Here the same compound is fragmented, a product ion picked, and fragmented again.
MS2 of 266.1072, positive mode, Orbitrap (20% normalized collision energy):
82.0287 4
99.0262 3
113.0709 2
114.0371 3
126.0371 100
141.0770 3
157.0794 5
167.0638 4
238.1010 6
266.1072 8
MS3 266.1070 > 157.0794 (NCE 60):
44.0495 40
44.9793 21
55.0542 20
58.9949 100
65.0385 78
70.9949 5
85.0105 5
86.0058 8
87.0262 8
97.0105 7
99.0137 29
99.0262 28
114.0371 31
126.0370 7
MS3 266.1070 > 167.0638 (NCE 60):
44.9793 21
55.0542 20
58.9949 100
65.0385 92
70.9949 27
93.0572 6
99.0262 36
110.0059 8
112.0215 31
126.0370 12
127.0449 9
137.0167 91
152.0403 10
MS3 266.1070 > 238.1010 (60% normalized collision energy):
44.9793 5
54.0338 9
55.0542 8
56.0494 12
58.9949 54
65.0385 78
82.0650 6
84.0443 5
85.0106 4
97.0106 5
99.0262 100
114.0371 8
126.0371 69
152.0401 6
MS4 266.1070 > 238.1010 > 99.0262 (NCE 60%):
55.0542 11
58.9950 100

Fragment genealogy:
C11H16N5OS+ -(C4H3N3O)-> C7H13N2S+
C11H16N5OS+ -(C3H5N3O)-> C8H11N2S+
C11H16N5OS+ -(N2)-> C11H16N3OS+
Adduct	[M+H]+
Formula	C11H15N5OS
Smiles	CCc1cnc(CN(C)C(=O)c2cnnn2C)s1
